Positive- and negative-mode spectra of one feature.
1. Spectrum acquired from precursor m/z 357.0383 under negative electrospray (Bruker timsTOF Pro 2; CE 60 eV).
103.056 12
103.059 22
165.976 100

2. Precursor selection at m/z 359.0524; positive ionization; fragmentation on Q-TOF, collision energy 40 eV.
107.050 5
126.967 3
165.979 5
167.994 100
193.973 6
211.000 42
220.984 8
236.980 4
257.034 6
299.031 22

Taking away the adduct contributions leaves 358.0456 from 357.0383 as [M-H]-; 358.0451 from 359.0524 as [M+H]+.
Molecular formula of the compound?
C17H14N2O3S2
Peak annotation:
from the [M-H]- precursor, 103.056 C8H7-
Structure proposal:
O=C(O)CC(NC(=O)c1cnc(-c2ccsc2)s1)c1ccccc1
Title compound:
3-phenyl-3-{[2-(thiophen-3-yl)-1,3-thiazol-5-yl]formamido}propanoic acid
